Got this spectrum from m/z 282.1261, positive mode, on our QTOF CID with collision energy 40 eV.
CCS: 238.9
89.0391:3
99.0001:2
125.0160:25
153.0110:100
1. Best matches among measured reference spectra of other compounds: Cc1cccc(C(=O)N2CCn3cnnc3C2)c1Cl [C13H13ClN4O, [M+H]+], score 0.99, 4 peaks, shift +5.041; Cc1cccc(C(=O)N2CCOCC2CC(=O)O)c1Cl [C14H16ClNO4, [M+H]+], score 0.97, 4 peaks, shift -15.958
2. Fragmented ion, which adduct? [M+H]+
3. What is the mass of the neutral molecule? 281.1183
4. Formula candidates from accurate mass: C15H20ClNO2 (+2.0 ppm), C12H21ClFNO3 (-2.0 ppm), C11H13F2N7 (-4.4 ppm), C10H21Cl2N5 (+5.1 ppm), C10H17F6NO (-9.3 ppm); 24 CHNOPSFCl formulas within 10 ppm
5. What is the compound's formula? C15H20ClNO2
6. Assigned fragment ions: 153.0110 C8H6ClO+, 125.0160 C7H6Cl+
7. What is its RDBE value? 6
8. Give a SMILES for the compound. C1(CO)CCC(C)N(C(=O)c2ccc(C)cc2Cl)C1
